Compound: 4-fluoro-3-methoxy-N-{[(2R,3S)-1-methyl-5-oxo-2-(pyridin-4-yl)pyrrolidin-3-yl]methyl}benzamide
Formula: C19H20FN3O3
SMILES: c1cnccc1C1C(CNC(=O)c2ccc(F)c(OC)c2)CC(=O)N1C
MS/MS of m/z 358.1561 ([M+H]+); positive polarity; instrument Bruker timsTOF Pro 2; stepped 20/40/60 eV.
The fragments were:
+++ (above 30% of base peak): 153.0359 [C8H6FO2+] 358.1568 [C19H21FN3O3+]. ++ (5-30%): 125.0407 [C7H6FO+] 80.0507 95.0301 [C6H4F+] 130.0662 189.1030 110.0609. + (below 5%): 110.0172 77.0399 161.1083 175.0873 177.1031 105.0457 97.0459 [C6H6F+].
